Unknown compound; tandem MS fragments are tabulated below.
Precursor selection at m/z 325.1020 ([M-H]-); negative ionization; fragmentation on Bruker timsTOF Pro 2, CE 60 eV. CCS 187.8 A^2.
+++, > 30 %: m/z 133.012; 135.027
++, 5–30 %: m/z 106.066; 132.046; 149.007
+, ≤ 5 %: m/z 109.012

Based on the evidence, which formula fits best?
C18H18N2O2S
Which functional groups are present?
amide; thioether; benzene ring
Give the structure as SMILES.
CNC(=O)Cc1ccccc1NC(=O)C1CSc2ccccc21
Annotated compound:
N-{2-[(methylcarbamoyl)methyl]phenyl}-2,3-dihydro-1-benzothiophene-3-carboxamide
